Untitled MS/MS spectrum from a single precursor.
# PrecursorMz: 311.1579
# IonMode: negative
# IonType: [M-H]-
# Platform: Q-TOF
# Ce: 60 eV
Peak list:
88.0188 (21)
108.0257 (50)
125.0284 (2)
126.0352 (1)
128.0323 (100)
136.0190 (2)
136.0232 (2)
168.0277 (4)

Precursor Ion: C16H21F2N2O2-
Formula: C16H22F2N2O2
Rdbe: 6
Smiles: CC1(C)CC(NCC(=O)Nc2cc(F)ccc2F)C(C)(C)O1
